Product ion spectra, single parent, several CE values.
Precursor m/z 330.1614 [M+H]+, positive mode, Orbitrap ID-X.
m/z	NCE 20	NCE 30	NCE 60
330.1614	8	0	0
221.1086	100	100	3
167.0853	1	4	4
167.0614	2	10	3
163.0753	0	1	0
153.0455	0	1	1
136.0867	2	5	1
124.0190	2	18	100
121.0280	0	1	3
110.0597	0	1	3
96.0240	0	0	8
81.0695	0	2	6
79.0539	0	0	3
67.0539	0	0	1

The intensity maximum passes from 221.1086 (C12H14FN2O+) at low energy to 124.0190 (C6H3FNO+) at high energy.
FORMULA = C18H20FN3O2
SMILES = Cc1cccc(OCC2CCCN(C(=O)c3ccncc3F)C2)n1
